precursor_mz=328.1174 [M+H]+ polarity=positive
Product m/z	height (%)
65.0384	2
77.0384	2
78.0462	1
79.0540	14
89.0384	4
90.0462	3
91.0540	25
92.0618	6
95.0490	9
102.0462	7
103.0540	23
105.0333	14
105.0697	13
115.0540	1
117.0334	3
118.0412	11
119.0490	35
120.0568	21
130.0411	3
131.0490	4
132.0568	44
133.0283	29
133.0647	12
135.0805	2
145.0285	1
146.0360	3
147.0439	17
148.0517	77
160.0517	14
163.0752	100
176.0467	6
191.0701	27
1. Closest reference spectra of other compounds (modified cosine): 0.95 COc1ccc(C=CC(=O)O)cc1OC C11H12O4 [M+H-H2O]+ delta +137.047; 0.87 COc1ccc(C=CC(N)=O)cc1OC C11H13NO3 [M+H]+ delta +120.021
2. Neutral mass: 327.1107
3. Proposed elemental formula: C18H17NO5
4. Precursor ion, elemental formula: C18H18NO5+
5. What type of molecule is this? Phenylpropanoids and polyketides > Cinnamic acids and derivatives > Cinnamic acid amides
6. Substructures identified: carboxylic acid; amide; methoxy; benzene ring
7. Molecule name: tranilast
8. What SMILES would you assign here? COc1ccc(C=CC(=O)Nc2ccccc2C(=O)O)cc1OC
9. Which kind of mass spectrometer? Orbitrap ID-X
10. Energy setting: 60% (normalized)
